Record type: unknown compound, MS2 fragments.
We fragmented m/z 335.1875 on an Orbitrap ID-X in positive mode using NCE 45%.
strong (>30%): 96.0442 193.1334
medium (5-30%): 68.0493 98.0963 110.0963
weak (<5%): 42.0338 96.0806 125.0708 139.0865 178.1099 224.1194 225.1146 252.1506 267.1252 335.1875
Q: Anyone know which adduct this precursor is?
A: [M+H]+
Q: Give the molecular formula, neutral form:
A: C17H23FN4O2
Q: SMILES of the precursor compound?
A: Cc1cc(CN2CCC(COc3nc(C)nc(C)c3F)CC2)on1
